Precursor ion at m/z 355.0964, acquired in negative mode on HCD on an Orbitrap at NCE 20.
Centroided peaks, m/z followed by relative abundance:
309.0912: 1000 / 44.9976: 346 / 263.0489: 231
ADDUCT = [M+HCOO]-
NEUTRAL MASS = 310.0987
CANDIDATE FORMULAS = C17H15ClN4 (-1.1 ppm), C14H18N2O4S (-1.7 ppm), C14H21ClF2OS (+4.0 ppm); 27 CHNOPSFCl formulas within 5 ppm
FORMULA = C14H18N2O4S
RDBE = 7
GROUPS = ester; amide; thioether; pyridine
SMILES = CCOC(=O)CNC(=O)c1ccnc(OC2CCSC2)c1
